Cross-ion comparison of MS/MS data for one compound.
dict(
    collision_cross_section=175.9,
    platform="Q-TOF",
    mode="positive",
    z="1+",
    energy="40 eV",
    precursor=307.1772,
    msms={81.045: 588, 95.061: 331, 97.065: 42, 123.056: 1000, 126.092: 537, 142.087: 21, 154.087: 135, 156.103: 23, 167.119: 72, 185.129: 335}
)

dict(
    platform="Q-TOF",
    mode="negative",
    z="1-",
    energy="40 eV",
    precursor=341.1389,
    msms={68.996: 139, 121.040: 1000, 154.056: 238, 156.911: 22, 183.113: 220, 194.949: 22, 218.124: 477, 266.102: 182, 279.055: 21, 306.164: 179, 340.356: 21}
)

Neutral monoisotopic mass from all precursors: 306.1699 from 307.1772 as [M+H]+; 306.1695 from 341.1389 as [M+Cl]-.
{"formula": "C15H22N4O3", "fragments": "from the [M+Cl]- precursor, 306.164 C15H22N4O3-; 121.040 C6H5N2O-", "smiles": "CNC(=O)C12CCOCC1CN(C(=O)CCc1c[nH]cn1)C2", "name": "(3aR,7aR)-2-[3-(1H-imidazol-4-yl)propanoyl]-N-methyl-octahydropyrano[3,4-c]pyrrole-7a-carboxamide"}
